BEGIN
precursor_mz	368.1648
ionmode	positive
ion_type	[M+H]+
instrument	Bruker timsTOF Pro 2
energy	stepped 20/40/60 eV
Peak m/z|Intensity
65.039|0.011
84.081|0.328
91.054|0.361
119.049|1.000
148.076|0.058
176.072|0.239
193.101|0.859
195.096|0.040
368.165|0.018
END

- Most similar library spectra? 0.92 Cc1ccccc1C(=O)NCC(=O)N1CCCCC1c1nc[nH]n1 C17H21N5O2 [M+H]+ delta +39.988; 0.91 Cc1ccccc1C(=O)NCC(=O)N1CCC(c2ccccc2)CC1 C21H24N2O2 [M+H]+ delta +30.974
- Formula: C17H25N3O4S
- Is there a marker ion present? 84.081 = tetrahydropyridinium (piperidine type)
- What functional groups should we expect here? amide; sulfonamide; benzene ring; piperidine
- Structure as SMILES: Cc1ccc(C(=O)NCC(=O)N2CCC(N(C)S(C)(=O)=O)CC2)cc1
- Name: 4-methyl-N-{2-[4-(N-methylmethanesulfonamido)piperidin-1-yl]-2-oxoethyl}benzamide
